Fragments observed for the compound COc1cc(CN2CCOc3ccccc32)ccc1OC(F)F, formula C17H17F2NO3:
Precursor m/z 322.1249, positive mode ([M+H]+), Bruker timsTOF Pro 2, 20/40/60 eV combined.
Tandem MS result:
over 30%:
137.0604 / 187.0573
5 to 30%:
94.0414 / 122.0367 / 148.0764
up to 5%:
321.1174
